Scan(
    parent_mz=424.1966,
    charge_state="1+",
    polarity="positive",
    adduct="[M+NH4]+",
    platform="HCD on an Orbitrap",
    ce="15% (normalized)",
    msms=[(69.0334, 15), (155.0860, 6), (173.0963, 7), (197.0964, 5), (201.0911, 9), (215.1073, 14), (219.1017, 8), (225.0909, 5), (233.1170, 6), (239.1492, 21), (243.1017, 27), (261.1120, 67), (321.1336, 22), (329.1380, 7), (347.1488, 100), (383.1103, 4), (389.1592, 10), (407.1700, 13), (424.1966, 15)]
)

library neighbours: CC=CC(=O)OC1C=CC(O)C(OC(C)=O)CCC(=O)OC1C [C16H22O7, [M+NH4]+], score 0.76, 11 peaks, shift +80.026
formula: C21H26O8
fragments: 347.1488 C19H23O6+; 321.1336 C17H21O6+; 261.1120 C15H17O4+; 243.1017 C15H15O3+; 69.0334 C4H5O+
np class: Terpenoids; Sesquiterpenoids; Germacrane sesquiterpenoids
smiles: C=C(C)C(=O)OC1C2C(=C)C(=O)OC2CC(C)C=CC(=O)C(C)(O)C1OC(C)=O
main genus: Calea
